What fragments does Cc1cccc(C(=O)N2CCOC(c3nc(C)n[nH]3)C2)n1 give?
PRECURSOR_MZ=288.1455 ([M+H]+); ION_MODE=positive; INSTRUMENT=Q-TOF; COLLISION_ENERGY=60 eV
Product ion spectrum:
#mass  abundance [%]  Ion
65.038  18.6
92.049  100.0  C6H6N+
94.065  2.2  C6H8N+
108.056  2.5  C5H6N3+
119.060  7.7  C7H7N2+
161.071  2.6  C9H9N2O+
Ion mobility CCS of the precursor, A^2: 162.0
